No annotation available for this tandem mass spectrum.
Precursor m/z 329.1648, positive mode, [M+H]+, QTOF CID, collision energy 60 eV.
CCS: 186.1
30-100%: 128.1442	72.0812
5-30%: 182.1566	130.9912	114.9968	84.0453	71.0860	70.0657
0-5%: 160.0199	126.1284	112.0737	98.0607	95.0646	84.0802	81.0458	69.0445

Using [M+H]+, the arithmetic 329.1648 - 1.0073 gives 328.1575 Da for M.
Searched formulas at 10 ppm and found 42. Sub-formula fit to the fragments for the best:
C14H24N4O3S +1.9 ppm, 89%
C13H26ClFN2O4 +3.1 ppm, 87%
C9H22F2N8OS -9.2 ppm, 87%
Tie-break: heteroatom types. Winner C14H24N4O3S (+1.9 ppm, RDBE 5); runner-up C13H26ClFN2O4 needs more element kinds.
Going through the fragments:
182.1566 C11H20NO+, loss of C3H5N3O2S
130.9912 C3H3N2O2S+, loss of C11H22N2O
128.1442 C8H18N+, loss of C6H7N3O3S
114.9968 C3H3N2OS+, loss of C11H22N2O2
98.0607 C5H8NO+, loss of C9H17N3O2S
84.0453 C4H6NO+, loss of C10H19N3O2S
72.0812 C4H10N+, loss of C10H15N3O3S
71.0860 C5H11+, loss of C9H14N4O3S
70.0657 C4H8N+, loss of C10H17N3O3S
Substructures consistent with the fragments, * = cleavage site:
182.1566 *CCC(=O)N(CCC(C)C)C1CC1
130.9912 *n1cc(S(*)(=O)=O)cn1
128.1442 *N(CCC(C)C)C1CC1
84.0453 *C(=O)N(*)C1CC1
The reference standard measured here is N-cyclopropyl-N-(3-methylbutyl)-3-(4-sulfamoyl-1H-pyrazol-1-yl)propanamide, C14H24N4O3S, CC(C)CCN(C(=O)CCn1cc(S(N)(=O)=O)cn1)C1CC1.
